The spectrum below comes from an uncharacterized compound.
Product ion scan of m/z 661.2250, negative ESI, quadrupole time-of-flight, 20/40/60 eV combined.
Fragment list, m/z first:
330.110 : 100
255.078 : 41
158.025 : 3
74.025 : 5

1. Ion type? [2M-H]-
2. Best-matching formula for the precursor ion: C32H33N6O10-
3. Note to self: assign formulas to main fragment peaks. 330.110 C16H16N3O5-, 255.078 C14H11N2O3-, 74.025 C2H4NO2-
4. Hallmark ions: 74.025 = glycinate
5. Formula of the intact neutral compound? C16H17N3O5
6. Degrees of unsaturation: 10
7. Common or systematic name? 2-{2-[4-(2,4-dimethyl-1,3-oxazole-5-amido)phenyl]acetamido}acetic acid
8. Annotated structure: c1cc(CC(=O)NCC(=O)O)ccc1NC(=O)c1oc(C)nc1C
